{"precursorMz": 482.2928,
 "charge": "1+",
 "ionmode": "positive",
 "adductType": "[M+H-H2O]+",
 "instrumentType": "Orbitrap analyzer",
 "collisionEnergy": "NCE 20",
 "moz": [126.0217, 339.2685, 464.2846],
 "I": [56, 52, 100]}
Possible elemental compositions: C23H43F2NO8 (+0.8 ppm), C26H45NO6S (-1.3 ppm), C17H39ClF5N9 (+4.8 ppm); 52 CHNOPSFCl formulas within 5 ppm. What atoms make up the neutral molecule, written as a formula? C26H45NO6S. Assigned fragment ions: 464.2846 C26H42NO4S+, 339.2685 C24H35O+, 126.0217 C2H8NO3S+. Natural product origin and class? Terpenoids; Steroids; Cholane steroids. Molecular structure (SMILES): CC(CCC(=O)NCCS(=O)(=O)O)C1CCC2C3CCC4CC(O)CCC4(C)C3CC(O)C12C. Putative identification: Taurodeoxycholic acid. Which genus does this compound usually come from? Homo.
